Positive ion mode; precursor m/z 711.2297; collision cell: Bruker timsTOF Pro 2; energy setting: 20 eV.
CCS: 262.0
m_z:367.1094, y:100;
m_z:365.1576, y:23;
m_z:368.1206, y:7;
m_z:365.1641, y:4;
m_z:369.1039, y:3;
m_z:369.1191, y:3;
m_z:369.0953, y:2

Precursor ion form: [2M+Na]+. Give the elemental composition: C15H21FN2O4S.
